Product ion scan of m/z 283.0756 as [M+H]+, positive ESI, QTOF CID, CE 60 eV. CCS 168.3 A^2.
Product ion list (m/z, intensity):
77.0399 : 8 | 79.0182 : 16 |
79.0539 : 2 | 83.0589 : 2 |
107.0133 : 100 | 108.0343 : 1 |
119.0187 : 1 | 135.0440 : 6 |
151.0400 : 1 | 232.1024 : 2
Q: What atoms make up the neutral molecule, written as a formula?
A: C12H14N2O4S
Q: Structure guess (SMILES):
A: CN(CCC#N)S(=O)(=O)c1ccc2c(c1)OCCO2
